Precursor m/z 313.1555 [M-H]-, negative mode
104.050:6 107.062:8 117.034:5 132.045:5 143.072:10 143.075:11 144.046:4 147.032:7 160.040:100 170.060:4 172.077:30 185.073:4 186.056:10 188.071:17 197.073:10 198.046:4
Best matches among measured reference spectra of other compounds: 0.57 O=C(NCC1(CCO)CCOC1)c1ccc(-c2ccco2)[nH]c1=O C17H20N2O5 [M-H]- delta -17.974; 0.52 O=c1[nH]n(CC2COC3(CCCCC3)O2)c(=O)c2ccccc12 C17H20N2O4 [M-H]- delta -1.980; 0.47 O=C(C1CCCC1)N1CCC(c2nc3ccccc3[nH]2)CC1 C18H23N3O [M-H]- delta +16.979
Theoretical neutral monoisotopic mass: 314.1630
Candidate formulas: C18H22N2O3 (-0.8 ppm), C13H25F3N2OS (-3.8 ppm), C8H23FN8O2S (-6.7 ppm), C16H21F3N2O (+6.9 ppm); 35 CHNOPSFCl formulas within 10 ppm
Formula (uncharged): C18H22N2O3
Notes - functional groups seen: phenol, methoxy, benzene ring
Q: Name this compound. 3-[3-(1-methoxycyclopentyl)-1,2,4-oxadiazol-5-yl]-5,6,7,8-tetrahydronaphthalen-2-ol
SMILES: COC1(c2noc(-c3cc4c(cc3O)CCCC4)n2)CCCC1
MS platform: Bruker timsTOF Pro 2
CE: 60 eV
Collision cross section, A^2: 186.3
